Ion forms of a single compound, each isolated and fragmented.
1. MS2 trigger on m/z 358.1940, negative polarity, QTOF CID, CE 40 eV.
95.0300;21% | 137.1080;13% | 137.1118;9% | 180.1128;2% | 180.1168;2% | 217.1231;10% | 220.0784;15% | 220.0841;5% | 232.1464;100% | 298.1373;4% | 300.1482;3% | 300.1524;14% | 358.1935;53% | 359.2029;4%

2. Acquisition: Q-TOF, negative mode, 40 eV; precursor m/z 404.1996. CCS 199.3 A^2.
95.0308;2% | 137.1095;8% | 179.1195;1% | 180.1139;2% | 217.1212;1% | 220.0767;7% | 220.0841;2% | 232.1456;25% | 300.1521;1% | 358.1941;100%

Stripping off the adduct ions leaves 359.2013 from 358.1940 as [M-H]-; 359.2014 from 404.1996 as [M+HCOO]-.
Formula	C20H26FN3O2
Fragments	from the [M-H]- precursor, 300.1524 C17H19FN3O-; 298.1373 C17H17FN3O-; 220.0784 C12H11FNO2-; 137.1080 C8H13N2-; 95.0300 C6H4F-
Smiles	Fc1cccc(C2(NC(=O)c3cn(C)nc3C(C)(C)C)CCOCC2)c1
Name	3-tert-butyl-N-[4-(3-fluorophenyl)oxan-4-yl]-1-methyl-1H-pyrazole-4-carboxamide
